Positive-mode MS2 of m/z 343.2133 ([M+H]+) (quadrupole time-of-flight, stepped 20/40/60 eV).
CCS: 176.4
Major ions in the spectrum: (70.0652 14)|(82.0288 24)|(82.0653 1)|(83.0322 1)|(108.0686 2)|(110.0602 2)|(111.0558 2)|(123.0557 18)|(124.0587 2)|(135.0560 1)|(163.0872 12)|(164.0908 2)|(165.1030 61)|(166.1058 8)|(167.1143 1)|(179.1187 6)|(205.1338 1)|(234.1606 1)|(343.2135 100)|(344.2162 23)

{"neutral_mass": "342.2056", "precursor_ion": "C19H27N4O2+", "formula": "C19H26N4O2", "rdbe": "9", "smiles": "CCc1nocc1CN1CCC(Oc2cccnc2N2CCCC2)C1"}
